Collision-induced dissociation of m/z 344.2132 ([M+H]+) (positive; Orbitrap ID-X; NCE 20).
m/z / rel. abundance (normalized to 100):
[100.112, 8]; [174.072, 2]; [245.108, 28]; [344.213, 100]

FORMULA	C20H26FN3O
NAME	2-[1-(4-FLUOROPHENYL)-1H-PYRROL-2-YL]-N-[2-(2-METHYLPIPERIDIN-1-YL)ETHYL]ACETAMIDE
SMILES	CC1CCCCN1CCNC(=O)Cc1cccn1-c1ccc(F)cc1
